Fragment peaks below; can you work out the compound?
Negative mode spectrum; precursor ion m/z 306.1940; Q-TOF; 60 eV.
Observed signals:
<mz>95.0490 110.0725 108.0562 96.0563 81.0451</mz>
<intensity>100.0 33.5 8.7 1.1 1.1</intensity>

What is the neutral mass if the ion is [M-H]-? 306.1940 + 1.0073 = 307.2013 Da.
For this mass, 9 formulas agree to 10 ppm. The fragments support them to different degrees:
C15H25N5O2 +1.5 ppm, 100%
C12H26FN5O3 -2.3 ppm, 94%
C13H30N3O3P -3.9 ppm, 94%
C10H26ClN9 +4.3 ppm, 94%
C13H24F3N5 +9.4 ppm, 100%
Fragment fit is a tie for C15H25N5O2 and C13H24F3N5. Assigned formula C15H25N5O2 (+1.5 ppm, RDBE 6).
Diagnostic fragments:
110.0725 C5H8N3-, loss of C10H16N2O2
108.0562 C5H6N3-, loss of C10H18N2O2
95.0490 C6H7O-, loss of C9H17N5O
Bond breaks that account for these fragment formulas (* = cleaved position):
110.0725 *Nc1cc(C)nn1C
108.0562 *Nc1cc(C)nn1C
This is 3-(1,3-dimethyl-1H-pyrazol-5-yl)-1-[(2S)-3-methyl-1-oxo-1-(pyrrolidin-1-yl)butan-2-yl]urea (C15H25N5O2): Cc1cc(NC(=O)NC(C(=O)N2CCCC2)C(C)C)n(C)n1
